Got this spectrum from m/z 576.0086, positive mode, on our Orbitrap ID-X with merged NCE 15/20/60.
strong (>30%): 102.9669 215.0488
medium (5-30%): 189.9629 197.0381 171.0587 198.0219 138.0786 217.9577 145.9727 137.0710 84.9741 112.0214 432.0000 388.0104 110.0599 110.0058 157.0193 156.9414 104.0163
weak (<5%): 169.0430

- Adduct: [M+H]+
- Which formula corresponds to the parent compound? C17H17N7O8S4
- What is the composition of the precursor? C17H18N7O8S4+
